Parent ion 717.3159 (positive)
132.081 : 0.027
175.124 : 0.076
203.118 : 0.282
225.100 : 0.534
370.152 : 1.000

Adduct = [2M+Na]+
Neutral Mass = 347.1634
Formula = C21H21N3O2
Smiles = Cc1ccccc1C1C(=O)NCCN1Cc1cc(-c2ccccc2)on1
Instrument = Bruker timsTOF Pro 2
Collision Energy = 40 eV
Ccs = 273.9
